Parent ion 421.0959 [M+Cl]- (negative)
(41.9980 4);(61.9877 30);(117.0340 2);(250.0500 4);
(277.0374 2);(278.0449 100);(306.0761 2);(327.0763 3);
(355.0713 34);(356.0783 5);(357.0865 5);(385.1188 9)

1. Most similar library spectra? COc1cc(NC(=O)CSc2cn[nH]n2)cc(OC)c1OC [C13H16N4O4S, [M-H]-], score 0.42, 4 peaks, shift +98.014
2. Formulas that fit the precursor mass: C23H18N2O4 (-0.4 ppm), C15H22N4O6S (+1.3 ppm), C17H23ClF4O3 (-1.8 ppm), C16H20F6N2S (+3.5 ppm), C10H24Cl2N10S (-4.7 ppm); 74 CHNOPSFCl formulas within 5 ppm
3. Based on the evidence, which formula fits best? C23H18N2O4
4. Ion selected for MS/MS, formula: C23H18ClN2O4-
5. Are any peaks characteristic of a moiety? 41.9980 = cyanate
6. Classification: Phenylpropanoids and polyketides / Flavonoids
7. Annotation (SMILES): CCOc1ccccc1-c1cc(=O)c2ccc(NC(=O)c3ccncc3)cc2o1
8. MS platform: Orbitrap ID-X
9. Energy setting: NCE 60%
